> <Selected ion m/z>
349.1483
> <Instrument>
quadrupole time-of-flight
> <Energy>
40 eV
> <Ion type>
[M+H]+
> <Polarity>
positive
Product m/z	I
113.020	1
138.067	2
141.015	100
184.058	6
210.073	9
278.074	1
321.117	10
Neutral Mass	348.1398
Precursor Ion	C17H19F2N4O2+
Fragments	321.117 C15H15F2N4O2+; 210.073 C11H10F2NO+; 141.015 C7H3F2O+
Neutral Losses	C2H4 (ethylene) to 321.117
Formula	C17H18F2N4O2
Rdbe	10
Groups	amide; aniline nitrogen; benzene ring; piperazine; pyrimidine; aryl fluoride
Smiles	CCOc1cc(N2CCN(C(=O)c3c(F)cccc3F)CC2)ncn1
